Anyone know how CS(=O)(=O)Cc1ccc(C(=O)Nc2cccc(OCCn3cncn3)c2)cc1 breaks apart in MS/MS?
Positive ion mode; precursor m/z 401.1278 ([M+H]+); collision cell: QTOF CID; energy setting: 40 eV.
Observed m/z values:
89.039; 4 C7H5+ | 90.047; 11 C7H6+ | 118.042; 100 | 133.029; 4 C8H5O2+ | 197.027; 70 C9H9O3S+ | 252.103; 3 C16H14NO2+ | 304.133; 12
Collision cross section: 187.0
